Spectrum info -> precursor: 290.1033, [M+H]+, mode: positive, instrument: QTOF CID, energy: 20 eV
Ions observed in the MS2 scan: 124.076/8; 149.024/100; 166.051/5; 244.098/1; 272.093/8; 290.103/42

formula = C15H15NO5
smiles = O=C(O)C1CC2CCC1N2C(=O)c1cccc2c1OCO2
